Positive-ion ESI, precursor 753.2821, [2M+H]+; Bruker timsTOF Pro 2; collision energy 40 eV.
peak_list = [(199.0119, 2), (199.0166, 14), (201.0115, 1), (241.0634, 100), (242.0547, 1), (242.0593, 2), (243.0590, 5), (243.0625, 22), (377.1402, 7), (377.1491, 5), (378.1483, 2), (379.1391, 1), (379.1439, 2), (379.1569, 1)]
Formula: C17H23ClF2N2O3
Precursor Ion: C34H47Cl2F4N4O6+
Rdbe: 6
Smiles: CCCOc1c(Cl)cc(C(=O)N2CCNCC2C(F)F)cc1OCC
